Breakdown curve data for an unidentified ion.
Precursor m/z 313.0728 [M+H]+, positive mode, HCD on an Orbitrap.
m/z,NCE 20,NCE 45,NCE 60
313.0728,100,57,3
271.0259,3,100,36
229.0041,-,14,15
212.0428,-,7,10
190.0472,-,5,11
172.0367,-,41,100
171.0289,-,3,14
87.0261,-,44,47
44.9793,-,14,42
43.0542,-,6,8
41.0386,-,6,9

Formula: C13H11F3N4S
Smiles: CCCc1nn2c(-c3cccc(C(F)(F)F)c3)nnc2s1
Name: 6-propyl-3-[3-(trifluoromethyl)phenyl][1,2,4]triazolo[3,4-b][1,3,4]thiadiazole
